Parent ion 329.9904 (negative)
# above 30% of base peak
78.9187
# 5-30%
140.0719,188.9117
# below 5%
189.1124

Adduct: [M-H]-
Neutral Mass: 330.9975
Formula: C13H15BrClNO2
Fragments: 188.9117 C6H3BrCl-; 140.0719 C7H10NO2-; 78.9187 Br-
Smiles: CC(O)(CNC(=O)c1c(Cl)cccc1Br)C1CC1
Instrument: Bruker timsTOF Pro 2
Collision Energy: stepped 20/40/60 eV
Ccs: 163.5
